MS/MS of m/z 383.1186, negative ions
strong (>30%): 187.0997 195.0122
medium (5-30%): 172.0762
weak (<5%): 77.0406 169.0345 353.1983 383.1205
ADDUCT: [M-H]-
CANDIDATE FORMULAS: C12H25F4N2O3PS (-0.2 ppm), C19H20N4O3S (+0.7 ppm), C9H24ClF2N6O4P (+1.4 ppm), C15H24F3N2O2PS (+2.7 ppm), C18H25Cl2F3O (+6.3 ppm); 134 CHNOPSFCl formulas within 10 ppm
FORMULA: C19H20N4O3S
FRAGMENTS: 195.0122 C9H7O3S-; 187.0997 C10H11N4-
SMILES: CCS(=O)(=O)c1ccccc1C(=O)Nc1cccc(-c2nnc(C)n2C)c1
NAME: N-[3-(4,5-dimethyl-4H-1,2,4-triazol-3-yl)phenyl]-2-(ethanesulfonyl)benzamide
INSTRUMENT: Bruker timsTOF Pro 2
COLLISION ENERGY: stepped 20/40/60 eV
CCS: 201.1
